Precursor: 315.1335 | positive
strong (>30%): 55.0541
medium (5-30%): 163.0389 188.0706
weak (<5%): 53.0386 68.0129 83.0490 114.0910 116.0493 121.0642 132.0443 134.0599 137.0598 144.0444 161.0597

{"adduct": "[M+H]+", "candidate_formulas": "C9H22N4O6S (+0.7 ppm), C12H19ClN6O2 (+1.3 ppm), C17H18N2O4 (-1.4 ppm); 23 CHNOPSFCl formulas within 5 ppm", "formula": "C17H18N2O4", "smiles": "O=C(NCc1cc(-c2ccc3c(c2)OCCO3)on1)C1CCC1", "instrument": "Orbitrap ID-X", "collision_energy": "NCE 60%"}
